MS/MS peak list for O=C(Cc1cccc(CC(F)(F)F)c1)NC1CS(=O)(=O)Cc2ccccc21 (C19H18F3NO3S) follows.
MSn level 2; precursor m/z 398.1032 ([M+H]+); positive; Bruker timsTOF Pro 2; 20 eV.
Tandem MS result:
m/z=117.0704 abundance=0.102 assignment=C9H9+ | m/z=173.0578 abundance=0.137 assignment=C9H8F3+ | m/z=181.0324 abundance=0.071 | m/z=198.0588 abundance=0.117 assignment=C9H12NO2S+ | m/z=218.0794 abundance=1.000 assignment=C10H11F3NO+ | m/z=398.1038 abundance=0.081 assignment=C19H19F3NO3S+
CCS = 187.2
